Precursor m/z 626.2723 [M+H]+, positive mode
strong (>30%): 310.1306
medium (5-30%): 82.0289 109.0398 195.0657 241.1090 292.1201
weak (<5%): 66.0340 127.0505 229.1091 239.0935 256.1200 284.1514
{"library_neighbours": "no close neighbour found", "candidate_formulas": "C33H35N7O6 (+0.2 ppm), C30H44NO11P (-0.3 ppm), C38H37F2NO5 (+1.7 ppm), C31H34F3N7O4 (+4.1 ppm), C33H40FN3O6S (+4.5 ppm); 283 CHNOPSFCl formulas within 5 ppm", "formula": "C33H35N7O6", "fragments": "310.1306 C16H16N5O2+, 292.1201 C16H14N5O+, 284.1514 C15H18N5O+, 256.1200 C13H14N5O+, 241.1090 C13H13N4O+, 239.0935 C13H11N4O+, 195.0657 C10H11O4+", "groups": "amide, methoxy, aniline nitrogen, benzene ring, pyrimidine", "smiles": "C=CC(=O)Nc1cc(Nc2ncc(C(=O)Nc3cc(NC(=O)c4cc(OC)c(OC)c(OC)c4)ccc3C)c(NC)n2)ccc1C", "name": "CHMFL-BMX-078", "instrument": "Orbitrap ID-X", "collision_energy": "45% (normalized)"}
